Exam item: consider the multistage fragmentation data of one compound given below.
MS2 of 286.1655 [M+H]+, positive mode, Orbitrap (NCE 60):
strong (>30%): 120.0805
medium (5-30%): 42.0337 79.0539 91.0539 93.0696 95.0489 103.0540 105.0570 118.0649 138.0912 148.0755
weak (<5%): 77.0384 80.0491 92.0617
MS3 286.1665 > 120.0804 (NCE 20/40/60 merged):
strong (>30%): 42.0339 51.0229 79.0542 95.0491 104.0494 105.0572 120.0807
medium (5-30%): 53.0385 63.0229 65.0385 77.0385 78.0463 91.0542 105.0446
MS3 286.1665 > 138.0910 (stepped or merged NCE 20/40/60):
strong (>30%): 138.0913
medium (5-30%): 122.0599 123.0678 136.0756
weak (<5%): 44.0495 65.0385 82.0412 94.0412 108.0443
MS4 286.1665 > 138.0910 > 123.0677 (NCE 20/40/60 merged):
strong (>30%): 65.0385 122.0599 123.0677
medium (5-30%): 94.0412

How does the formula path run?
C15H20N5O+ -(C7H10N4O)-> C8H10N+
1. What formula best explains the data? C15H19N5O
2. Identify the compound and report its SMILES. Cc1nnc(NC(=O)c2cccc(N(C)C)c2)n1C1CC1
